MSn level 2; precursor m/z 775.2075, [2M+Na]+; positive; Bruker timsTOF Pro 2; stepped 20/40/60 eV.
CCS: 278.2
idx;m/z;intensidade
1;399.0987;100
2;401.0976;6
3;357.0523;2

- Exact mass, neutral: 376.1093
- Formula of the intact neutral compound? C18H20N2O5S
- Write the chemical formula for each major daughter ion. 399.0987 C18H20N2NaO5S+
